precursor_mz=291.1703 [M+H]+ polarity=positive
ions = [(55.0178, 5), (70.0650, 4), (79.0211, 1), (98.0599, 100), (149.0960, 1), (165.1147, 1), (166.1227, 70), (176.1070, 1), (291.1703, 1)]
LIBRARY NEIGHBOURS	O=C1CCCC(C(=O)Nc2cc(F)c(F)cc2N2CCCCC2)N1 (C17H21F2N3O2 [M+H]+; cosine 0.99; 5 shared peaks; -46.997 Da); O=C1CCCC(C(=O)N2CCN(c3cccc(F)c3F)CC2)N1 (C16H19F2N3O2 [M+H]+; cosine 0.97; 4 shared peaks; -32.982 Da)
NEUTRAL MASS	290.1630
FORMULA	C16H22N2O3
SMILES	COc1cc(C)c(NC(=O)C2CCCC(=O)N2)c(C)c1C
INSTRUMENT	Orbitrap ID-X
COLLISION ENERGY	NCE 30%
